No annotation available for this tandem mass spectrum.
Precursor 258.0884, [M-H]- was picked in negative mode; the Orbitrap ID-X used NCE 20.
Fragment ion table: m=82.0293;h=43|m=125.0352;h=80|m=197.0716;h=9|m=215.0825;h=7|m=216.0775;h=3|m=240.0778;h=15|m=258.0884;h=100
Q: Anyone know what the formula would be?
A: C13H13N3O3
Q: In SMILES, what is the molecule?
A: CC(=O)c1c(N)n(Cc2ccccc2)c(=O)[nH]c1=O
